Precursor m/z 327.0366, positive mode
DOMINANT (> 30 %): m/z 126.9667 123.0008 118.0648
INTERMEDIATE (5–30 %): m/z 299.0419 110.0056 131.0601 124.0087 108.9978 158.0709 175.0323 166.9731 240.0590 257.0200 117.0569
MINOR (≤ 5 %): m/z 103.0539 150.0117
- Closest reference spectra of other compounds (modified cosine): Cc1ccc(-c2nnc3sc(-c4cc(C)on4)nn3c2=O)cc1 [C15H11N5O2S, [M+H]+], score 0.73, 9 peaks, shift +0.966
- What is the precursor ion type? [M+H]+
- Neutral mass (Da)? 326.0296
- Formula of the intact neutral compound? C15H10N4OS2
- Fragment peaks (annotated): 299.0419 C14H11N4S2+
- functional_groups: benzene ring; thiophene
- What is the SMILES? Cc1ccc(-c2nnc3sc(-c4cccs4)nn3c2=O)cc1
- Which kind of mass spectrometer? Orbitrap ID-X
- Which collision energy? NCE 45
